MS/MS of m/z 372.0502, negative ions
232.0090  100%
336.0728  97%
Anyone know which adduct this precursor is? [M+Cl]-. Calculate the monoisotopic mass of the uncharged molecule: 337.0806. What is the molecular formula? C16H19NO3S2. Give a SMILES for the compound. N(CCc1ccc(C(C)=O)s1)S(=O)(=O)CCc1ccccc1. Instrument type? Orbitrap ID-X. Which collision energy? NCE 15%.
